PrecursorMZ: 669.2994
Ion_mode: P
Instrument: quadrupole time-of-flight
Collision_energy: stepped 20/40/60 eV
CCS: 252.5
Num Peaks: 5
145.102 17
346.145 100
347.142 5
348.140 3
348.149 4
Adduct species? [2M+Na]+
Neutral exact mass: 323.1555
So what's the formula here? C17H25NO3S
Annotation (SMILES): Cc1ccccc1C(NS(=O)(=O)CC1CCOCC1)C1CC1
Title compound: N-[cyclopropyl(2-methylphenyl)methyl]-1-(oxan-4-yl)methanesulfonamide
